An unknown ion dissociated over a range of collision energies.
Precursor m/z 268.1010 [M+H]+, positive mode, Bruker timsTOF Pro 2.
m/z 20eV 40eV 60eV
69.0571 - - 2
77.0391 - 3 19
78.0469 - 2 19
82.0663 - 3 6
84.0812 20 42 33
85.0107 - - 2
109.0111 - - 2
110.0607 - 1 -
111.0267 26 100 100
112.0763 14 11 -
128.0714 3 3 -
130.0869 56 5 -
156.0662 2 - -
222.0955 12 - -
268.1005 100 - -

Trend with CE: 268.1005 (C13H18NO3S+) dominant early, 111.0267 (C6H7S+) dominant late.
Which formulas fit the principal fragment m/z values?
222.0955 C12H16NOS+, 130.0869 C6H12NO2+, 112.0763 C6H10NO+, 111.0267 C6H7S+, 84.0812 C5H10N+, 78.0469 C6H6+, 77.0391 C6H5+
Suggest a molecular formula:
C13H17NO3S
Please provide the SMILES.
OC(=O)C1(C)CCN(C(=O)Cc2ccc(C)s2)C1
